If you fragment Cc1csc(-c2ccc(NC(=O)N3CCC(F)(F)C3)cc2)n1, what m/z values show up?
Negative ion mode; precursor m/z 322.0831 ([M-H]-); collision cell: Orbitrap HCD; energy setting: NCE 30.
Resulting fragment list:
<mz>302.0767 189.0487 66.0345 215.0280 70.9957 41.9981 322.0830 84.0251</mz>
<intensity>1.00 0.98 0.39 0.29 0.08 0.08 0.06 0.03</intensity>
<label>"C15H13FN3OS-" "C10H9N2S-" "C4H4N-" "C11H7N2OS-" "" "CNO-" "C15H14F2N3OS-" "C4H3FN-"</label>
